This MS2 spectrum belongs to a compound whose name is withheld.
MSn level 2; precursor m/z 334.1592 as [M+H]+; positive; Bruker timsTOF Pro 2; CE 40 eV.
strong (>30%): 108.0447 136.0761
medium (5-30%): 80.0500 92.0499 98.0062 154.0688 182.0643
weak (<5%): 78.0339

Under [M+H]+, neutral M equals 334.1592 - 1.0073 = 333.1519 Da.
Filtering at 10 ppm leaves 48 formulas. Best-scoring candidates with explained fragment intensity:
C10H23N9S2 +0.4 ppm, 100%
C17H23N3O2S +2.5 ppm, 100%
C14H22ClF2N5 -3.8 ppm, 100%
The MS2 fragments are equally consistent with C17H23N3O2S and with C10H23N9S2; C17H23N3O2S is the formula (+2.5 ppm, RDBE 8).
Fragment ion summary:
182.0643 C9H12NOS+, loss of C8H12N2O
154.0688 C8H12NS+, loss of C9H12N2O2
136.0761 C8H10NO+, loss of C9H14N2OS
108.0447 C6H6NO+, loss of C11H18N2OS
98.0062 C4H4NS+, loss of C13H20N2O2
92.0499 C6H6N+, loss of C11H18N2O2S
80.0500 C5H6N+, loss of C12H18N2O2S
Annotated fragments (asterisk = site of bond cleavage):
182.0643 *C(=O)Cc1csc(C(C)(C)C)n1
154.0688 *Cc1csc(C(C)(C)C)n1
136.0761 *Cc1cccnc1OCC
98.0062 *Cc1csc(*)n1
Best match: CCOc1ncccc1CNC(=O)Cc1csc(C(C)(C)C)n1 [C17H23N3O2S]
